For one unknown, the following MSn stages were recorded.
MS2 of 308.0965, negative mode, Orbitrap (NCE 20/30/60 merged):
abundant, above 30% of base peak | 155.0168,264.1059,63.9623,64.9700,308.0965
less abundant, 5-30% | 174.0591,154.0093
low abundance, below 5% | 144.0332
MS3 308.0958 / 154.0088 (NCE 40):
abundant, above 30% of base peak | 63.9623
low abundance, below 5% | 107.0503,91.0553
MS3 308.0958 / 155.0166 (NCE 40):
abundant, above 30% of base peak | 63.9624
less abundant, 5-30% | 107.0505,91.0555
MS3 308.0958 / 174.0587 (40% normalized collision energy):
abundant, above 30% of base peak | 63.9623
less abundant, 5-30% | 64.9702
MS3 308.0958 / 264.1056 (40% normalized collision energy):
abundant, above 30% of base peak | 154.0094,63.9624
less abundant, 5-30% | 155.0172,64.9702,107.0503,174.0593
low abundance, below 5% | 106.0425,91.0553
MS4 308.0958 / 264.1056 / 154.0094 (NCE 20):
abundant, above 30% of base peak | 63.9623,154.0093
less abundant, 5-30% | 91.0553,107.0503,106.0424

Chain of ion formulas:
C15H18NO4S-, minus C8H12NO2 gives C7H6O2S-
C15H18NO4S-, minus C8H11NO2 gives C7H7O2S-
C15H18NO4S-, minus C8H6O2 gives C7H12NO2S-
C15H18NO4S-, minus CO2 gives C14H18NO2S-, minus C7H12N gives C7H6O2S-
adduct	[M-H]-
formula	C15H19NO4S
smiles	CC1=CC(C)CN(S(=O)(=O)c2ccc(C(=O)O)c(C)c2)C1
